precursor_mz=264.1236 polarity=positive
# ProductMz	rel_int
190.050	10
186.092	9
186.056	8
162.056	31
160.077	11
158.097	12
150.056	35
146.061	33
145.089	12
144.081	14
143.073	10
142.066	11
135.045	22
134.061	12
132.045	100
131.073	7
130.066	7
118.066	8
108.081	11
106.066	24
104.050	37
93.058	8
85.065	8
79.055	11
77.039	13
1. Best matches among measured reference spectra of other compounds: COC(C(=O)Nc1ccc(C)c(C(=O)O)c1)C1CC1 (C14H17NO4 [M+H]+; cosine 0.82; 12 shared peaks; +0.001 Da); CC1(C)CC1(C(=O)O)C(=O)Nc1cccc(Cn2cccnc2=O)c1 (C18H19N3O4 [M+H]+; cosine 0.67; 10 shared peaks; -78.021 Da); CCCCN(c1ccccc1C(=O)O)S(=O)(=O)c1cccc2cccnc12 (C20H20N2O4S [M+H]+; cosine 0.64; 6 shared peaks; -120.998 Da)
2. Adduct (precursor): [M+H]+
3. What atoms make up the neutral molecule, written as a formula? C14H17NO4
4. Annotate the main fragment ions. 162.056 C9H8NO2+; 150.056 C8H8NO2+; 146.061 C9H8NO+; 132.045 C8H6NO+; 104.050 C7H6N+
5. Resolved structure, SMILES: C1C(OC)CC1C(=O)Nc1ccc(C)c(C(=O)O)c1
6. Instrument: Bruker timsTOF Pro 2
7. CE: 40 eV
